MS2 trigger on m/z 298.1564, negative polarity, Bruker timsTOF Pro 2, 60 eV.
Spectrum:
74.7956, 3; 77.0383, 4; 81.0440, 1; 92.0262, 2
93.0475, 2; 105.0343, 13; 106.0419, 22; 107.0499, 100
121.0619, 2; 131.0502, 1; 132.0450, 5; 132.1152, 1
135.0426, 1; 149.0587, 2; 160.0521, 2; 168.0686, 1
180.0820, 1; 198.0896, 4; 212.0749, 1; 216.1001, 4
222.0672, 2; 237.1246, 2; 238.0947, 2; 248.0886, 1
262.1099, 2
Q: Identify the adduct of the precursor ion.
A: [M-H]-
Q: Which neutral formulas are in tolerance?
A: C17H21N3O2 (+1.0 ppm), C12H24F3N3S (-2.1 ppm), C11H26ClN3O4 (+8.3 ppm), C13H17N9 (+10.0 ppm); 23 CHNOPSFCl formulas within 10 ppm
Q: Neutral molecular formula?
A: C17H21N3O2
Q: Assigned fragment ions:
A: 216.1001 C13H14NO2-, 198.0896 C13H12NO-, 132.0450 C8H6NO-, 107.0499 C7H7O-, 105.0343 C7H5O-, 77.0383 C6H5-
Q: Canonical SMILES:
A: Cc1ccc(O)c(C(=O)N2CCCCC2c2ccnn2C)c1
